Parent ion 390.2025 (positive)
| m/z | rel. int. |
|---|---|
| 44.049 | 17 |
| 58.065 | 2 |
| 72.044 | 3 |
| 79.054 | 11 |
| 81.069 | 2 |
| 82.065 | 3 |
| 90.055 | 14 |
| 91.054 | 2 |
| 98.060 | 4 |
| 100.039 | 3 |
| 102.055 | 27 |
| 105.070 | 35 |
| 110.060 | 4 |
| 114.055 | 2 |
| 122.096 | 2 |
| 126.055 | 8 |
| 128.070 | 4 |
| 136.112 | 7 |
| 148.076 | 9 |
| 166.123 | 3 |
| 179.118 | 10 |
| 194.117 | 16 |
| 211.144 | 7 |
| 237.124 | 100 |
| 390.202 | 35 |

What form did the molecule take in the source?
[M+H]+
Neutral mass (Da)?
389.1951
Formulas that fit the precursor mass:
C20H27N3O5 (+0.4 ppm), C12H31N5O7S (+2.1 ppm), C17H34ClF2NO2S (-3.8 ppm), C21H28FN3OS (+3.9 ppm); 38 CHNOPSFCl formulas within 5 ppm
Chemical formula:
C20H27N3O5
Which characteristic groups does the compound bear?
lactam, methoxy, urea, benzene ring, piperidine, morpholine, pyrrolidine
Q: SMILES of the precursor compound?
COc1cccc(NC(=O)N2C3CCC2CC2(C3)CN(C)C(=O)CO2)c1OC
Instrument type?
Orbitrap ID-X
Which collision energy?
stepped or merged NCE 20/30/60
